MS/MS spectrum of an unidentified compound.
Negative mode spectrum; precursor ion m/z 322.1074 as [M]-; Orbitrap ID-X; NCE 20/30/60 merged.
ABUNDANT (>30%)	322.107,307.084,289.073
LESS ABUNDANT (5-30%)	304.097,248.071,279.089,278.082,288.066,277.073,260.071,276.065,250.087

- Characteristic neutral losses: CH3 (a methyl radical) to 307.084, H2O (water) to 304.097
- Deduce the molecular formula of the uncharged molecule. C19H16NO4+
- Biosynthesis-based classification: Alkaloids / Tyrosine alkaloids
- Functional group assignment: phenol, methoxy, benzene ring, pyridine
- Propose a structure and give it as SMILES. COc1cc2c(cc1O)CC[n+]1cc3c4c(ccc3cc1-2)OCO4
- Can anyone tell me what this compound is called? Groenlandicine
